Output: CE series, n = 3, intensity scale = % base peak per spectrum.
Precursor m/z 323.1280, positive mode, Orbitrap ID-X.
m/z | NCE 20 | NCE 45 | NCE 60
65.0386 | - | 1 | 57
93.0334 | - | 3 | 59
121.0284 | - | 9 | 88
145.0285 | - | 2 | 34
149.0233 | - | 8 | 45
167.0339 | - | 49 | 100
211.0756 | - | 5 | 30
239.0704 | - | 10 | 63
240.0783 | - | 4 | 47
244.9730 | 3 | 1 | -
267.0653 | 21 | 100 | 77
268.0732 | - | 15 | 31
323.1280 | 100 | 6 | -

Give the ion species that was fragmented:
[M+H]+
Top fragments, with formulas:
268.0732 C16H12O4+, 267.0653 C16H11O4+, 240.0783 C15H12O3+, 239.0704 C15H11O3+, 211.0756 C14H11O2+, 145.0285 C9H5O2+, 93.0334 C6H5O+, 65.0386 C5H5+
Write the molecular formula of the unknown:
C20H18O4
Based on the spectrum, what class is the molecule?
Phenylpropanoids and polyketides > Flavonoids > Flavones
Structure, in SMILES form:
o1c(-c2ccc(O)cc2)cc(=O)c2cc(CC=C(C)C)c(O)cc12
Annotated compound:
Licoflavone A
